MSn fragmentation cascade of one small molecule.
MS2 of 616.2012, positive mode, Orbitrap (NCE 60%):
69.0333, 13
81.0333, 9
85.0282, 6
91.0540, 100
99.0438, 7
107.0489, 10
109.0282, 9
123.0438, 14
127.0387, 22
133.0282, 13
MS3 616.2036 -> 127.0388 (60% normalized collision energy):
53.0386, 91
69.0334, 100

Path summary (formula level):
C30H34NO13+ -(C24H27NO10)-> C6H7O3+
ADDUCT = [M+NH4]+
FORMULA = C30H30O13
SMILES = C(OC(=O)CC1(O)C=CC(=O)C=C1)C1OC(OC(=O)CC2(O)C=CC(=O)C=C2)C(OC(=O)Cc2ccccc2)C(O)C1O
NAME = Jacaglabroside b
REPORTED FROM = Jacaranda glabra
